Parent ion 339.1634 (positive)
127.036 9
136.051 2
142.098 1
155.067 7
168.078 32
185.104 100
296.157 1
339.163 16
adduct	[M+H]+
formula	C16H20F2N4O2
fragments	185.104 C7H13N4O2+; 168.078 C7H10N3O2+; 155.067 C9H9F2+; 127.036 C7H5F2+
smiles	CCC(NC(=O)Nc1ccn(CCOC)n1)c1cc(F)ccc1F
instrument	Bruker timsTOF Pro 2
collision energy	20 eV
ccs	180.1
